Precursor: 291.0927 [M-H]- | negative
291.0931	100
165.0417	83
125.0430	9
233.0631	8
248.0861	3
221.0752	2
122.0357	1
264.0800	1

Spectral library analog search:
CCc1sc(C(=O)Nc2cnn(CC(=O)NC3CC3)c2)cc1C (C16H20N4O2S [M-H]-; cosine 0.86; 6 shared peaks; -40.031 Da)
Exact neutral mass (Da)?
292.0994
Candidate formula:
C13H16N4O2S
Which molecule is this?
N-[1-(carbamoylmethyl)-1H-pyrazol-4-yl]-5-ethyl-4-methylthiophene-2-carboxamide
Report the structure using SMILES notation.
CCc1sc(C(=O)Nc2cnn(CC(N)=O)c2)cc1C
Instrument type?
Bruker timsTOF Pro 2
CE:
20 eV
CCS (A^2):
176.8
